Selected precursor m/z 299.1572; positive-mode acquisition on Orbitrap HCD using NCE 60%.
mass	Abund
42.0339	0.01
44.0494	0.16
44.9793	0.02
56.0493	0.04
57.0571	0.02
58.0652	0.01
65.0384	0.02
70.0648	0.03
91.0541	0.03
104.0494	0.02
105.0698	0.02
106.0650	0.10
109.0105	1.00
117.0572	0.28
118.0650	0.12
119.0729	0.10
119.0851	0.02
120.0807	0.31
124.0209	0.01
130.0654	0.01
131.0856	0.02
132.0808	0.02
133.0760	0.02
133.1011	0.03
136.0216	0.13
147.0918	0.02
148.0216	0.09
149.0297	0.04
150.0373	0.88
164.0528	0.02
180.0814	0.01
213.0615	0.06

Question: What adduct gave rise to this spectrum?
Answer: [M+H]+
Question: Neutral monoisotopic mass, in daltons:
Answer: 298.1504
Question: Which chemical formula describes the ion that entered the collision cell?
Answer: C18H23N2S+
Question: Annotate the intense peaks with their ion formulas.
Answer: 150.0373 C8H8NS+; 120.0807 C8H10N+; 117.0572 C8H7N+; 109.0105 C6H5S+; 44.0494 C2H6N+
Question: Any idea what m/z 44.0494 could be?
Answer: C2H6N+
Question: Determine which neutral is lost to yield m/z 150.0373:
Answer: C10H15N
Question: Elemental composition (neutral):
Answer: C18H22N2S
Question: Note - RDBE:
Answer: 9
Question: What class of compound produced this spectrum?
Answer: Organoheterocyclic compounds > Diazinanes > Piperazines
Question: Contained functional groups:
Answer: secondary amine, aniline nitrogen, benzene ring, piperazine
Question: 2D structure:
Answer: Cc1ccc(Sc2ccccc2N2CCNCC2)c(C)c1
Question: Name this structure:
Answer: Vortioxetine
